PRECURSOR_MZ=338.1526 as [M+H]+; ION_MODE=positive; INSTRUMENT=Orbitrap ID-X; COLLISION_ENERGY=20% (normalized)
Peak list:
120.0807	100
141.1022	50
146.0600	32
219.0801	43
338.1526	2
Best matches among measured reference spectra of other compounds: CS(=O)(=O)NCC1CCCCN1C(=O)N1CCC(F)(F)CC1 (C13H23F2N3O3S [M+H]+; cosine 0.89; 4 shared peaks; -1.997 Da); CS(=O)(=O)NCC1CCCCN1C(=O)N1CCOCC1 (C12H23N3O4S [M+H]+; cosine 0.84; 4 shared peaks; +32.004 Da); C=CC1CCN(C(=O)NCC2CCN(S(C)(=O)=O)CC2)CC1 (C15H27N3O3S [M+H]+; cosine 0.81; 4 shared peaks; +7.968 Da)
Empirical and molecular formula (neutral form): C16H23N3O3S
Annotated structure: C1CCCN(C(=O)N2CCc3ccccc32)C1CNS(C)(=O)=O
